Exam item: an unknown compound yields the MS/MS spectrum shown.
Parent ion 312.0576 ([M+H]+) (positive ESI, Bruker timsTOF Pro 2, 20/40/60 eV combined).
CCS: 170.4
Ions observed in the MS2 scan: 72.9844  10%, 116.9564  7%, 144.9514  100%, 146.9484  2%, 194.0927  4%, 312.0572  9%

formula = C13H14ClN3O2S
groups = amide, piperidine, thiophene, aryl chloride
smiles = Cc1noc(C2CCN(C(=O)c3ccc(Cl)s3)CC2)n1
